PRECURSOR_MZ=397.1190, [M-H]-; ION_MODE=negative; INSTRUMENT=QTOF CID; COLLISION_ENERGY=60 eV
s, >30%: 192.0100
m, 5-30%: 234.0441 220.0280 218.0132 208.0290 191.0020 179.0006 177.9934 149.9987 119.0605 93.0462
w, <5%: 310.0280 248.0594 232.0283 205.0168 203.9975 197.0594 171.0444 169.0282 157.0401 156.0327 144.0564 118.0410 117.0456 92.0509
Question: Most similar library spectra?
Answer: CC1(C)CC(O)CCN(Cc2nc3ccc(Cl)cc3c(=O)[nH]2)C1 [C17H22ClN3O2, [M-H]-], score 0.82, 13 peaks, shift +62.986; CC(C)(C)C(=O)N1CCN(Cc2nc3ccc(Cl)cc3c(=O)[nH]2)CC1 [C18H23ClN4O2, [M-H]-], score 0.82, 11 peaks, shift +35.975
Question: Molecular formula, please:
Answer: C19H19ClN6O2
Question: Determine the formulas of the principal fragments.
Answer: 234.0441 C11H9ClN3O-, 218.0132 C10H5ClN3O-, 208.0290 C9H7ClN3O-, 179.0006 C8H4ClN2O-, 149.9987 C7H3ClN2-
Question: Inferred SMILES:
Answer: NC(=O)c1cccnc1N1CCN(Cc2nc3ccc(Cl)cc3c(=O)[nH]2)CC1
